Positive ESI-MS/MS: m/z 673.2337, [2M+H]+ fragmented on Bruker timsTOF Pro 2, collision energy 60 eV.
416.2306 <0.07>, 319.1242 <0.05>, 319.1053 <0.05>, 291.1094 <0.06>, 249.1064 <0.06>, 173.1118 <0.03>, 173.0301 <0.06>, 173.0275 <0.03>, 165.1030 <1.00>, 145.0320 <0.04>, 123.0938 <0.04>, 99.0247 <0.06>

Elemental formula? C16H20N2O4S. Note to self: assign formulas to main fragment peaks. 249.1064 C13H17N2OS+, 173.0275 C7H9O3S+, 165.1030 C9H13N2O+, 145.0320 C6H9O2S+. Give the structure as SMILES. CC(=O)Nc1cc(NC(=O)CC2(C(=O)O)CCSC2)ccc1C.
